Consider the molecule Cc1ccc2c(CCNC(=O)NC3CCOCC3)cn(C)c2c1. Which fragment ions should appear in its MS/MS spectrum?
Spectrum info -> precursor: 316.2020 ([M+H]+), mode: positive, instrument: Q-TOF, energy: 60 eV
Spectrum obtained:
[91.055,5%]
[115.055,4%] (C9H7+)
[116.063,4%]
[128.059,3%] (C5H8N2O2+)
[129.068,6%]
[131.073,4%] (C9H9N+)
[131.086,5%]
[142.066,4%] (C10H8N+)
[144.082,6%] (C10H10N+)
[145.090,4%] (C10H11N+)
[156.081,38%] (C11H10N+)
[157.089,100%] (C11H11N+)
[170.097,3%] (C12H12N+)
[171.105,6%] (C12H13N+)
[172.113,30%] (C12H14N+)
CCS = 169.9
